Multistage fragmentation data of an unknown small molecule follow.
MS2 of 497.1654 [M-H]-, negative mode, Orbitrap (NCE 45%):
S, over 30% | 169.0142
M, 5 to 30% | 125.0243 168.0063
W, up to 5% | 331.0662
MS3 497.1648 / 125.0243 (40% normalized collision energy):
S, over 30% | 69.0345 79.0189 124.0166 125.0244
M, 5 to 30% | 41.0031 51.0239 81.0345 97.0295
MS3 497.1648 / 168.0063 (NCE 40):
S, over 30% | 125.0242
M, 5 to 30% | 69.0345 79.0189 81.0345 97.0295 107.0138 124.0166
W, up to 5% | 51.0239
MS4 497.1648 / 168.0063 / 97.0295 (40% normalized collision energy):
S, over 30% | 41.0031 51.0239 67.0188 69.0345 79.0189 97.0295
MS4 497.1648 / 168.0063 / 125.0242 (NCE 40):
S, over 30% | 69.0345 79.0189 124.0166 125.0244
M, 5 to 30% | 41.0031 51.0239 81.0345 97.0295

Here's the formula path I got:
C23H29O12-, minus C17H24O9 gives C6H5O3-
C23H29O12-, minus C16H25O7 gives C7H4O5-
{"formula": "C23H30O12", "class": "Hydrolyzable tannins", "np_class": "Shikimates and Phenylpropanoids > Phenolic acids (C6-C1)", "name": "cypellocarpin A", "smiles": "CC(C)(O)C1CC=C(C(=O)OCC2OC(Oc3cc(C(=O)O)cc(O)c3O)C(O)C(O)C2O)CC1"}
